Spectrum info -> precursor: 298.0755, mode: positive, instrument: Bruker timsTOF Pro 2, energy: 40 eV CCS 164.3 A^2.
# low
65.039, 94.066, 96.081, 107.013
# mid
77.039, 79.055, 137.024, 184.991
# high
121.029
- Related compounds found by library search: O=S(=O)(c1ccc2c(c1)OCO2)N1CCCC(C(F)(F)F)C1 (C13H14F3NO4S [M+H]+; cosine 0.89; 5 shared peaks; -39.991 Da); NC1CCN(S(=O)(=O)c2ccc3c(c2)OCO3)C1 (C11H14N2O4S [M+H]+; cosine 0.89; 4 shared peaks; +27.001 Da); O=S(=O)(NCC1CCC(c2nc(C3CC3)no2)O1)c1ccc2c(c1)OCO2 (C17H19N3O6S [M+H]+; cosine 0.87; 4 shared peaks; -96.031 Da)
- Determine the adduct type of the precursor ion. [M+H]+
- Suggest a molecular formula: C13H15NO5S
- Is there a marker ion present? 77.039 = phenyl
- How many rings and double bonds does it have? 7
- Any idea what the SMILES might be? O=S(=O)(c1ccc2c(c1)OCO2)N1CC2C(CO)C2C1
- What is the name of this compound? [(1R,5S,6R)-3-(1,3-dioxaindane-5-sulfonyl)-3-azabicyclo[3.1.0]hexan-6-yl]methanol
